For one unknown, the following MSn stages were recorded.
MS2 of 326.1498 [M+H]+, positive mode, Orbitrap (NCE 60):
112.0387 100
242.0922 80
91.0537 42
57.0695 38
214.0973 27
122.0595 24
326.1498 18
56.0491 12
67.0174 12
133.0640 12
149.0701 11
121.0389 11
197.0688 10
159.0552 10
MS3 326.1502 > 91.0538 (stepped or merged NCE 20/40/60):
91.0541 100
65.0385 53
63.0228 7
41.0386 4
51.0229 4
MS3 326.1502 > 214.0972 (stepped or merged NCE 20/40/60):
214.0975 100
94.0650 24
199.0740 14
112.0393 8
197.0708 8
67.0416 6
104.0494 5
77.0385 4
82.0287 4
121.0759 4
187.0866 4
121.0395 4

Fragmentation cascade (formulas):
C18H20N3O3+ -(C11H13N3O3)-> C7H7+
C18H20N3O3+ -(C6H8O2)-> C12H12N3O+
Formula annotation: C18H19N3O3
Inferred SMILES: Cc1cc(NC(=O)CC(C)C)cc(-c2nc3ncccc3o2)c1O
